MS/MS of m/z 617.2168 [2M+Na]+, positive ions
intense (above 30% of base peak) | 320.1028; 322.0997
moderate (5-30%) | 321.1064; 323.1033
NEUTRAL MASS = 297.1132
FORMULA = C15H20ClNO3
INSTRUMENT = Bruker timsTOF Pro 2
COLLISION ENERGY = stepped 20/40/60 eV
CCS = 248.9
